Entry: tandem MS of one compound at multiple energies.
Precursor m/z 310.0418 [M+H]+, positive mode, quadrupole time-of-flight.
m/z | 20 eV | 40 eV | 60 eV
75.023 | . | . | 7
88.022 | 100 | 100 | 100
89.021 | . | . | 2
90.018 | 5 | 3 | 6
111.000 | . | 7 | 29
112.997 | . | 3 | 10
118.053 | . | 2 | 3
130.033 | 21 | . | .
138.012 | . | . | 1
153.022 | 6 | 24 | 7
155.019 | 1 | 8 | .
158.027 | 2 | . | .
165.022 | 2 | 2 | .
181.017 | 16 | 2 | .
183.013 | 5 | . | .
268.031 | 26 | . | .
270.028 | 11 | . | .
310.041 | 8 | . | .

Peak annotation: 268.031 C11H11ClN3OS+; 181.017 C8H6ClN2O+; 153.022 C7H6ClN2+; 130.033 C5H8NOS+; 111.000 C4H3N2S+; 88.022 C3H6NS+. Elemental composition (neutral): C13H12ClN3O2S. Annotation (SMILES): CC(=O)N1CSCC1c1nc(-c2cccc(Cl)c2)no1.
